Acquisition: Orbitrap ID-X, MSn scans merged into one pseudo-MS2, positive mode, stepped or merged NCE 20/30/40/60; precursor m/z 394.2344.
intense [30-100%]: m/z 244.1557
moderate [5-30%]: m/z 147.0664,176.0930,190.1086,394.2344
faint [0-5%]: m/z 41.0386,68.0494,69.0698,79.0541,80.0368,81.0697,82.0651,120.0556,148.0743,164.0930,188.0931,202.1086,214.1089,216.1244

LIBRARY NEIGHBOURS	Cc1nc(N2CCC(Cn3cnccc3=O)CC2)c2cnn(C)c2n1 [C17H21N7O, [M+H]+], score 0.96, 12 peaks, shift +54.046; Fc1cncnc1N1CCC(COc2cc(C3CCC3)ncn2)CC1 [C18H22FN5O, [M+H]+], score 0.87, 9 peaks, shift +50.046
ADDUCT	[M+H]+
FORMULA	C21H27N7O
FRAGMENTS	244.1557 C13H18N5+, 190.1086 C9H12N5+, 176.0930 C8H10N5+, 147.0664 C7H7N4+, 79.0541 C6H7+
SMILES	n1c(C)nc2c(cnn2C)c1N1CCC(COc2cc(C3CCC3)ncn2)CC1
